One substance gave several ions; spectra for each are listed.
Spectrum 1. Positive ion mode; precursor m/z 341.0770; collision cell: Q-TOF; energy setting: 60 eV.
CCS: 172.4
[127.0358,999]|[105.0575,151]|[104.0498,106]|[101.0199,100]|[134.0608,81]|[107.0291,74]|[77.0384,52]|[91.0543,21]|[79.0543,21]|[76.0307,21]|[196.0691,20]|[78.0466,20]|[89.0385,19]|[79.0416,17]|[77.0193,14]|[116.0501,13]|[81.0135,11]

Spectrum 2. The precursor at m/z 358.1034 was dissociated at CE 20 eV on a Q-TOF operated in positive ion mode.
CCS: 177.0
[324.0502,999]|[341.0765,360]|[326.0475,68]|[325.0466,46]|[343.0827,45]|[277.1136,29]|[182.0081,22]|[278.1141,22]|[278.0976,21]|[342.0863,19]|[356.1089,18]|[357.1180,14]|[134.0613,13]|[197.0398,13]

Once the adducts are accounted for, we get 340.0697 from 341.0770 as [M+H]+; 340.0696 from 358.1034 as [M+NH4]+.
Formula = C15H14F2N2O3S
Fragments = from the [M+NH4]+ precursor, 341.0765 C15H15F2N2O3S+, 324.0502 C15H12F2NO3S+
Name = 3-{[(2,6-difluorophenyl)methanesulfonamido]methyl}benzamide
Smiles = NC(=O)c1cccc(CNS(=O)(=O)Cc2c(F)cccc2F)c1
